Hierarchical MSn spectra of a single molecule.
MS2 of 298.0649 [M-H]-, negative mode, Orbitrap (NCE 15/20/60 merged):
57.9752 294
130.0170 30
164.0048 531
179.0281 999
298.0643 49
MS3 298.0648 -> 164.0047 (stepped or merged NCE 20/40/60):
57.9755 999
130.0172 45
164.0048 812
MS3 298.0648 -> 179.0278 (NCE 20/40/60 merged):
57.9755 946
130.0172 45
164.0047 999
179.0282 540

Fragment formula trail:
C15H12N3O2S- -(C8H8NO)-> C7H4N2OS-
C15H12N3O2S- -(C7H5NO)-> C8H7N2OS-
FORMULA: C15H13N3O2S
SMILES: COc1ccc2nc(NC(=O)Nc3ccccc3)sc2c1
NAME: Frentizole
